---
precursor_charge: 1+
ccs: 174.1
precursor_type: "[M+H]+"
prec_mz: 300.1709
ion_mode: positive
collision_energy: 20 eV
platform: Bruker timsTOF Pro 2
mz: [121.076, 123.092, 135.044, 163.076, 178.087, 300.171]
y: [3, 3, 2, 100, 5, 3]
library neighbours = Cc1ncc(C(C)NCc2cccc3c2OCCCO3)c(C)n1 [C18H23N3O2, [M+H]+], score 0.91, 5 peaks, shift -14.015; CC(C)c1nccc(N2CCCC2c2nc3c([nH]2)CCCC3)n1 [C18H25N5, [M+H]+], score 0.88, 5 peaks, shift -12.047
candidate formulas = C8H23FN7O2P (+0.5 ppm), C17H21N3O2 (+0.8 ppm), C10H18FN9O (+6.0 ppm), C12H27FNO4P (-8.5 ppm); 23 CHNOPSFCl formulas within 10 ppm
formula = C17H21N3O2
smiles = Cc1ncc(CNCc2cccc3c2OCCCO3)c(C)n1
